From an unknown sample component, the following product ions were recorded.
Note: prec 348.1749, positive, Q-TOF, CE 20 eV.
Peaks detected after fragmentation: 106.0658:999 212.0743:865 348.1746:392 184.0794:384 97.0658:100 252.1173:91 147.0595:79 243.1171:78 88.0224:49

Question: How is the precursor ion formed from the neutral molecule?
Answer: [M+H]+
Question: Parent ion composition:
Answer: C18H26N3O2S+
Question: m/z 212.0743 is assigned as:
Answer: C10H14NO2S+
Question: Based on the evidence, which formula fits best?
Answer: C18H25N3O2S
Question: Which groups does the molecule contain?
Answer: amide; thioether; pyridine
Question: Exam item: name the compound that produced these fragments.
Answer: 3-cyclopentanecarbonyl-N-methyl-N-[2-(pyridin-4-yl)ethyl]-1,3-thiazolidine-4-carboxamide
Question: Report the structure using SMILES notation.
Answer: C1CCCC1C(=O)N1CSCC1C(=O)N(C)CCc1ccncc1
